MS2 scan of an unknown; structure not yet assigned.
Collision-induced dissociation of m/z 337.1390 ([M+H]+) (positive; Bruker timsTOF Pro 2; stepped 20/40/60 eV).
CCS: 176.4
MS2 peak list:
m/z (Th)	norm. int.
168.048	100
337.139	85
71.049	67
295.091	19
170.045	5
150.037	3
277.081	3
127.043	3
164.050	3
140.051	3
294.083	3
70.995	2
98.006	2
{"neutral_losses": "C3H6 (propene) to 295.091", "formula": "C17H21FN2O2S", "smiles": "CC(C)Oc1ccc(F)cc1NCc1csc(C2CCCO2)n1"}
